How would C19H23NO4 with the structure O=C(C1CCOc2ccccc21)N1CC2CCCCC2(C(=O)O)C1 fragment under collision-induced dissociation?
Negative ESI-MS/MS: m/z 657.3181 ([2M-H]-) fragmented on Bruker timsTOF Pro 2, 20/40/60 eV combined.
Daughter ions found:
m/e | INTENSITY | ion
:--- | :--- | :---
328.1563 | 100 | C19H22NO4-
284.1656 | 5 | C18H22NO2-
168.1027 | 20 | C9H14NO2-
133.0663 | 5 | C9H9O-
CCS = 257.0
